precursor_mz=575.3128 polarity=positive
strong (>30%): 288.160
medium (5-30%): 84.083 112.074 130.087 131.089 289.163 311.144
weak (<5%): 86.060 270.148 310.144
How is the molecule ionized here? [2M+H]+
Best-fit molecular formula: C17H21NO3
Assign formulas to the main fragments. 288.160 C17H22NO3+; 131.089 C10H11+; 130.087 C6H12NO2+; 84.083 C5H10N+
Enter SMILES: O=C(C1CCCc2ccccc21)N1CCCC(C(=O)O)C1
Which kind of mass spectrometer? Bruker timsTOF Pro 2
CE: 40 eV
Collision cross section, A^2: 219.7
